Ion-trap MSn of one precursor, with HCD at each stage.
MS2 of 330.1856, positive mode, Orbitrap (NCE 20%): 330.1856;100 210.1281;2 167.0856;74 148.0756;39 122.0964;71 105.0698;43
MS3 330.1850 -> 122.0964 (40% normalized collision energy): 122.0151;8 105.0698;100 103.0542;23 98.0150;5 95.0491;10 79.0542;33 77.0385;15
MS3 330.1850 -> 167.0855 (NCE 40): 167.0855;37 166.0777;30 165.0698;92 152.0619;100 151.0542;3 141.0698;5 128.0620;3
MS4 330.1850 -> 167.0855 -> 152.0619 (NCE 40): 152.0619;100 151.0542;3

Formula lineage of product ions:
C23H24NO+ -(C15H12O)-> C8H12N+
C23H24NO+ -(C10H13NO)-> C13H11+ -(CH3)-> C12H8+
Which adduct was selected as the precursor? [M+H]+
Empirical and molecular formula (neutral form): C23H23NO
Name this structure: 3,3-diphenyl-N-(2-phenylethyl)propanamide
Can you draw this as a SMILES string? O=C(CC(c1ccccc1)c1ccccc1)NCCc1ccccc1
